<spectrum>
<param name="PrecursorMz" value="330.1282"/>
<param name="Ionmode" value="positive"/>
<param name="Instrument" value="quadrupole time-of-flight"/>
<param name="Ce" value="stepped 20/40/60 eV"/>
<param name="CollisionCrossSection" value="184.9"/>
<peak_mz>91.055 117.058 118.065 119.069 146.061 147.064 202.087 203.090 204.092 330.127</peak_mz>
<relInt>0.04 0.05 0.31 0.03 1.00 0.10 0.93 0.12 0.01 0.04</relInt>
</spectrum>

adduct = [M+H]+
formula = C17H19N3O2S
groups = amide, benzene ring, thiazole
smiles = CCC(=O)N1CCc2cc(C(=O)NCc3nc(C)cs3)ccc21
